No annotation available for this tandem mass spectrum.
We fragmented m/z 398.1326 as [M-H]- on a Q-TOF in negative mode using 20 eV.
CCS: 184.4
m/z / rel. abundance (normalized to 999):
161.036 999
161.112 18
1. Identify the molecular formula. C21H19F2N3O3
2. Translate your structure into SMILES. O=C(CCn1[nH]c(=O)c2ccccc2c1=O)N(Cc1c(F)cccc1F)C1CC1
3. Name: N-cyclopropyl-N-[(2,6-difluorophenyl)methyl]-3-(1,4-dioxo-1,2,3,4-tetrahydrophthalazin-2-yl)propanamide
